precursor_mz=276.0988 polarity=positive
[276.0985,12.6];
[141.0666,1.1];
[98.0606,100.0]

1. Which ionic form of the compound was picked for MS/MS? [M+H]+
2. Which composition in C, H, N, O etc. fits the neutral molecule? C13H13N3O4
3. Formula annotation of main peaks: 98.0606 C5H8NO+
4. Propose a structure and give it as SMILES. CN1CC(NC(=O)c2cc(-c3ccco3)on2)CC1=O
5. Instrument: Bruker timsTOF Pro 2
6. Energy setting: 20 eV
7. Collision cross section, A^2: 165.7
